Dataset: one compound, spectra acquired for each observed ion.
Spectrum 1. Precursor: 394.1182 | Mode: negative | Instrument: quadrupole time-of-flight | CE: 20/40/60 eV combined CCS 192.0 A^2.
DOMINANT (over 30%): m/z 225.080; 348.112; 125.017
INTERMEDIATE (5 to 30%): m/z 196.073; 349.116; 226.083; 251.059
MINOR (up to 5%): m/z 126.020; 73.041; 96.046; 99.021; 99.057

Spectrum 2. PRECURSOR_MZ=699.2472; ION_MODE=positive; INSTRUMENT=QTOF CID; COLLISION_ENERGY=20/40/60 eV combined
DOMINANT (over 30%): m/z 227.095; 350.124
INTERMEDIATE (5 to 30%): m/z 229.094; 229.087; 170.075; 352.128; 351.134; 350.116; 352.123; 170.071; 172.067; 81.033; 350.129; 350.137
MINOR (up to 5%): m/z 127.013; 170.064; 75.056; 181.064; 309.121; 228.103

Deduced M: 349.1200 from 394.1182 as [M+HCOO]-; 349.1200 from 699.2472 as [2M+H]+.
formula	C17H20ClN3O3
fragments	from the [M+HCOO]- precursor, 348.112 C17H19ClN3O3-; 251.059 C12H12ClN2O2-; 225.080 C11H14ClN2O-; 196.073 C8H10N3O3-; 125.017 C7H6Cl-
smiles	CC(Cc1cccc(Cl)c1)NC(=O)CNC(=O)NCc1ccco1
